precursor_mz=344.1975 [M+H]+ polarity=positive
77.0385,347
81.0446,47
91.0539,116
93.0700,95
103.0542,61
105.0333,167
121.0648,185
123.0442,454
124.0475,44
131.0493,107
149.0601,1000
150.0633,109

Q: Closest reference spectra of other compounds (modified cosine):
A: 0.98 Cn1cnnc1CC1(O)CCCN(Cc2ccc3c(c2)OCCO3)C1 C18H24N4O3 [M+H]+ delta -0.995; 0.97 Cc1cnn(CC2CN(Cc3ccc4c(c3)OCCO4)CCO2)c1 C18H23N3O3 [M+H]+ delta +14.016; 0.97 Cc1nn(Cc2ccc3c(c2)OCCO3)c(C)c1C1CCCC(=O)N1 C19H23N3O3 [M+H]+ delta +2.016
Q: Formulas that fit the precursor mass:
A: C11H27ClFN7O2 (+1.0 ppm), C19H25N3O3 (+1.8 ppm), C16H29N3O3S (-8.0 ppm); 40 CHNOPSFCl formulas within 10 ppm
Q: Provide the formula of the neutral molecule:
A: C19H25N3O3
Q: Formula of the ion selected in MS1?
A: C19H26N3O3+
Q: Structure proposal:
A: CCn1cc(C2OCCC2CNCc2ccc3c(c2)OCCO3)cn1
Q: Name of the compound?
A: [(2,3-dihydro-1,4-benzodioxin-6-yl)methyl]({[2-(1-ethyl-1H-pyrazol-4-yl)oxolan-3-yl]methyl})amine
Q: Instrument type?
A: Bruker timsTOF Pro 2
Q: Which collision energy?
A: 60 eV
Q: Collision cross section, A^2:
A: 185.0
